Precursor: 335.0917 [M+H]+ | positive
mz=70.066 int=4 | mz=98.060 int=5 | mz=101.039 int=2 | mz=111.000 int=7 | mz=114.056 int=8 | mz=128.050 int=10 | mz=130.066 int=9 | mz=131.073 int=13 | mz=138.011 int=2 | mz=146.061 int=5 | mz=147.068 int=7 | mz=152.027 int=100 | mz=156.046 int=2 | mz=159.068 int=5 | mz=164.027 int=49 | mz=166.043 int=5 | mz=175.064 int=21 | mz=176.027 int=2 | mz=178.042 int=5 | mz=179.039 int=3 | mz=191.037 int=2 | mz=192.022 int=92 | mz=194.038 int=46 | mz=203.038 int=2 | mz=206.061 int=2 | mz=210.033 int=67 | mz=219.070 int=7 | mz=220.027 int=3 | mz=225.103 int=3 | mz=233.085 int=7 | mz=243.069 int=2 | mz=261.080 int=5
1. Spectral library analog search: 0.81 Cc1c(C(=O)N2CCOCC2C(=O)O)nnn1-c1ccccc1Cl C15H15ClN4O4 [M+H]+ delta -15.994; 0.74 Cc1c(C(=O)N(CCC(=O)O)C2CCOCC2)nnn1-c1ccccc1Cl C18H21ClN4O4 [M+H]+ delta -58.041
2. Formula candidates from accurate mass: C15H17F3O3S (-1.9 ppm), C15H15ClN4O3 (+3.5 ppm), C11H13F3N6OS (+6.2 ppm); 99 CHNOPSFCl formulas within 10 ppm
3. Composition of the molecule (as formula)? C15H15ClN4O3
4. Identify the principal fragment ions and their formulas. 114.056 C5H8NO2+; 111.000 C6H4Cl+; 98.060 C5H8NO+; 70.066 C4H8N+
5. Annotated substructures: carboxylic acid; amide; benzene ring; pyrrolidine; aryl chloride
6. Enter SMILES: Cc1c(C(=O)N2CCCC2C(=O)O)nnn1-c1ccccc1Cl
7. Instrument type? Bruker timsTOF Pro 2
8. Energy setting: 40 eV
9. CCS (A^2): 173.4
